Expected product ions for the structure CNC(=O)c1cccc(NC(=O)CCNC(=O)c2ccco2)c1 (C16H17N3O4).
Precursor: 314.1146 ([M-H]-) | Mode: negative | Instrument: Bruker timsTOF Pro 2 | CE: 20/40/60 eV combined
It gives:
92.051 244
110.024 35
146.061 42
149.072 999
203.082 416
314.115 417
